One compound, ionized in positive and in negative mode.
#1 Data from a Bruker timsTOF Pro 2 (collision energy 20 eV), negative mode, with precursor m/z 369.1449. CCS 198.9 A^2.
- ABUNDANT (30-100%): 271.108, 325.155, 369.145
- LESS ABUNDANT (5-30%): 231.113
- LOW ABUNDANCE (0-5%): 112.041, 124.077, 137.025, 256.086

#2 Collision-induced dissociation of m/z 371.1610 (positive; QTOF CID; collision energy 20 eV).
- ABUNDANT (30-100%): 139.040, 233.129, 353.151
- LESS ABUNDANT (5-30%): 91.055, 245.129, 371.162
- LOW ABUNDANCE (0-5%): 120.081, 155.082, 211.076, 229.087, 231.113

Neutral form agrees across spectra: 370.1522 from 369.1449 as [M-H]-, 370.1537 from 371.1610 as [M+H]+.
Which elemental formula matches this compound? C20H22N2O5. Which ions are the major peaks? from the [M+H]+ precursor, 353.151 C20H21N2O4+; 245.129 C14H17N2O2+; 233.129 C13H17N2O2+; 139.040 C7H7O3+; 91.055 C7H7+. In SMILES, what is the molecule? Cc1oc(CN(C)C(=O)C2CC(=O)N(Cc3ccccc3)C2)cc1C(=O)O.
